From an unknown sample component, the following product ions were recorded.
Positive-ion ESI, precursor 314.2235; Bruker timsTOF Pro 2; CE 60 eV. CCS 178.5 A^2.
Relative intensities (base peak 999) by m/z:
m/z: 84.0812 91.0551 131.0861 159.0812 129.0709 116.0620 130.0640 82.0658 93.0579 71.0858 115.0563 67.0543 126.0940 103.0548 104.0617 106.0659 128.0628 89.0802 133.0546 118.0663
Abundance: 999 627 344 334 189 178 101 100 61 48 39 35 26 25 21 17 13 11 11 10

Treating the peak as [M+H]+ leaves a neutral of 314.2235 - 1.0073 = 313.2162 Da.
Accurate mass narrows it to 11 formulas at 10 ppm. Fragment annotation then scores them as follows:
C16H28FN3O2 -1.1 ppm, 67%
C19H27N3O +2.6 ppm, 95%
C12H24FN9 +7.5 ppm, 88%
Result: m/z 115.0563 explained (C9H7+, C19H27N3O); not explained (C12H24FN9).
Chosen: C19H27N3O. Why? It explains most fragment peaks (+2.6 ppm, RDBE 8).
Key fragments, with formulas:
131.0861 C10H11+, loss of C9H17N3O
130.0640 C9H8N+, loss of C10H20N2O
129.0709 C10H9+, loss of C9H19N3O
116.0620 C9H8+, loss of C10H20N3O
93.0579 C6H7N+, loss of C13H21N2O
91.0551 C7H7+, loss of C12H21N3O; benzyl/tropylium
84.0812 C5H10N+, loss of C14H18N2O; tetrahydropyridinium (piperidine type)
82.0658 C5H8N+, loss of C14H20N2O
71.0858 C5H11+, loss of C14H17N3O
Give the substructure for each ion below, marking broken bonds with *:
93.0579 *Nc1ccc(*)cc1
91.0551 *Cc1ccc(*)cc1
84.0812 *C1CCN(*)CC1
82.0658 *C1CCN(*)CC1
Taken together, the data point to N(c1ccc(CC#N)cc1)C1CCN(C(=O)CC(C)(C)C)CC1 (C19H27N3O).
